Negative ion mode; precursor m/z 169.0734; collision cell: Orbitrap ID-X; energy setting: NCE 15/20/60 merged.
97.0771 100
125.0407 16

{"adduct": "[M-H]-", "neutral_mass": "170.0804", "candidate_formulas": "C6H10N4O2 (+1.8 ppm)", "formula": "C6H10N4O2", "smiles": "CC(C)(C)n1nnc(C(=O)O)n1"}
